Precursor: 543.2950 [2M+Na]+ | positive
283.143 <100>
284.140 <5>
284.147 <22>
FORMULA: C15H20N2O2
INSTRUMENT: Bruker timsTOF Pro 2
COLLISION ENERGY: 40 eV
CCS: 250.6
